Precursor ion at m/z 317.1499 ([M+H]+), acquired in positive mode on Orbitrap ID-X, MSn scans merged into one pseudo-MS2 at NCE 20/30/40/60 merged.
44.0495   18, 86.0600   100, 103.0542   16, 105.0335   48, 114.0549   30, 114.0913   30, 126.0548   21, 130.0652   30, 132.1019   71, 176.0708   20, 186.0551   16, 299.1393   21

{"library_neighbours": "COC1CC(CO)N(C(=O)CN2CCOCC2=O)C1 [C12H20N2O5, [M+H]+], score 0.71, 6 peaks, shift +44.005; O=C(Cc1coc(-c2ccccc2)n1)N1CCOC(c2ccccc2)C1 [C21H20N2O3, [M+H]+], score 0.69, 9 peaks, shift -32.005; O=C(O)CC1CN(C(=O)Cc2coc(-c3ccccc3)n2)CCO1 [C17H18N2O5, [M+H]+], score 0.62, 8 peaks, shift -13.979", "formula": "C17H20N2O4", "groups": "amide; alcohol; benzene ring; morpholine", "smiles": "O=C(Cc1cc(-c2ccccc2)on1)N1CCOCC1CCO"}
